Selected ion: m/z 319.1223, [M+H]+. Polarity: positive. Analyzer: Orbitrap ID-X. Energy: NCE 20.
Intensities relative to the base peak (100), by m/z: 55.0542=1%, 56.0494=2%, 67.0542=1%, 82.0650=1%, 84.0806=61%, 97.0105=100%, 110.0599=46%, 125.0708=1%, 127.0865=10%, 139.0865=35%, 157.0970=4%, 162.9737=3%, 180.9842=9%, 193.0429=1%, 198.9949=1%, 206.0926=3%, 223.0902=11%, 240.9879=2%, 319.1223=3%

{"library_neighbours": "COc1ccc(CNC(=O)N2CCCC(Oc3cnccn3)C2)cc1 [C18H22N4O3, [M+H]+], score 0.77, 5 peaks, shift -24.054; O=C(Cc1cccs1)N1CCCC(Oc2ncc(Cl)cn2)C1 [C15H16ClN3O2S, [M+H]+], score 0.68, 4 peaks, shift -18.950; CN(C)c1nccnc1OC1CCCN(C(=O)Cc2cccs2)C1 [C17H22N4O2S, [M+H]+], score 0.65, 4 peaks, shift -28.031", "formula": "C15H18N4O2S", "diagnostic_ions": "84.0806 = tetrahydropyridinium (piperidine type)", "smiles": "O=C(NCc1cccs1)N1CCC(Oc2cnccn2)CC1"}
